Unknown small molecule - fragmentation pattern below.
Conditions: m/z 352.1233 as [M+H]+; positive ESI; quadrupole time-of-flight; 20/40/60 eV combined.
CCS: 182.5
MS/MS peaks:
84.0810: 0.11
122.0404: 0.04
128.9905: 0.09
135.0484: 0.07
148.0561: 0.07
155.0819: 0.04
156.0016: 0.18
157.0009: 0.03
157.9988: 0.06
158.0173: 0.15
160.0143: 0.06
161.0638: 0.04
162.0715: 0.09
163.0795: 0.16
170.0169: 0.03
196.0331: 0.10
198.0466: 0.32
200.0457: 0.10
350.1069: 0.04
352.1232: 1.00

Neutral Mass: 351.1150
Precursor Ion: C17H20ClFN3O2+
Fragments: 163.0795 C10H10FN+; 158.0173 C7H6ClFN+; 156.0016 C7H4ClFN+
Formula: C17H19ClFN3O2
Rdbe: 9
Groups: imide; aniline nitrogen; urea; benzene ring; pyrrolidine; aryl fluoride; aryl chloride
Smiles: O=C1NC2(CCCC2)C(=O)N1C1CCN(c2ccc(Cl)c(F)c2)C1
